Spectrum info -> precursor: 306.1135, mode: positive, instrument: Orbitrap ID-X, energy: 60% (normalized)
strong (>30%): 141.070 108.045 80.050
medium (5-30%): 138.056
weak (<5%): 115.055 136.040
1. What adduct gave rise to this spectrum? [M+H]+
2. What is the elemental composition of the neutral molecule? C19H15NO3
3. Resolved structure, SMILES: c12ccccc1ccc(CC(=O)Nc1ccc3c(c1)OCO3)c2
